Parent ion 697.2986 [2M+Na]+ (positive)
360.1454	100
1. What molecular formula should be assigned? C15H20FN5O3
2. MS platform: Bruker timsTOF Pro 2
3. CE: 40 eV
4. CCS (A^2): 246.4
